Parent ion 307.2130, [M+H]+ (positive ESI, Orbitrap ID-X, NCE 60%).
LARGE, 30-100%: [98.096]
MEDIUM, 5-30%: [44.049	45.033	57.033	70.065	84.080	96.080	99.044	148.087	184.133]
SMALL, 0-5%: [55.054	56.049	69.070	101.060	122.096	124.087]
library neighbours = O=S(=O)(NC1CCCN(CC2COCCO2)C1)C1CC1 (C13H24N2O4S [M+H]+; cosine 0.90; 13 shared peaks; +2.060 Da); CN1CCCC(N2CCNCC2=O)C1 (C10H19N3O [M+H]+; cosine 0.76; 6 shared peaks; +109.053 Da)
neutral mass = 306.2056
formula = C16H26N4O2
precursor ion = C16H27N4O2+
fragments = 184.133 C10H18NO2+, 98.096 C6H12N+, 96.080 C6H10N+, 84.080 C5H10N+, 70.065 C4H8N+, 57.033 C3H5O+, 45.033 C2H5O+, 44.049 C2H6N+
diagnostic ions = 84.080 = tetrahydropyridinium (piperidine type)
smiles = Cc1cnc(N(C)C2CCCN(CC3COCCO3)C2)nc1
